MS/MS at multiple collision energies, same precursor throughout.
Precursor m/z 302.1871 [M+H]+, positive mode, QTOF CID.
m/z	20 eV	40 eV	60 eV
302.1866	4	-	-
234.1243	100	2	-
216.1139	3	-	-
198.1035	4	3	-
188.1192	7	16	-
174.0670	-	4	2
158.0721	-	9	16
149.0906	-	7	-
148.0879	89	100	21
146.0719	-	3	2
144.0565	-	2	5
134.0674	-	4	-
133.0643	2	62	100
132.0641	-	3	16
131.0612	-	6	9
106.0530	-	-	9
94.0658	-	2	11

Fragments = 234.1243 C12H16N3O2+; 188.1192 C11H14N3+; 158.0721 C9H8N3+; 148.0879 C8H10N3+; 94.0658 C6H8N+
Formula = C17H23N3O2
Smiles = CCC(OC1CCCC1)C(=O)Nc1cc(C#N)ccc1NC
